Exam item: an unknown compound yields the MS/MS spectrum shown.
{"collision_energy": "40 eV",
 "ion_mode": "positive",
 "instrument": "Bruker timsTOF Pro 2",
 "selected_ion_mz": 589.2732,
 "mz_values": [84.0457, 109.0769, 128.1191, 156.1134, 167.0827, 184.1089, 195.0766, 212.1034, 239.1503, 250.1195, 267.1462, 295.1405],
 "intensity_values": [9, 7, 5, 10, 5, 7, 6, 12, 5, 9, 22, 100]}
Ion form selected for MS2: [2M+H]+. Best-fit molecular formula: C13H18N4O4. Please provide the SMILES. CCc1noc(COC2CN(C(=O)C3CCC(=O)N3)C2)n1. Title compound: 5-{3-[(3-ethyl-1,2,4-oxadiazol-5-yl)methoxy]azetidine-1-carbonyl}pyrrolidin-2-one.
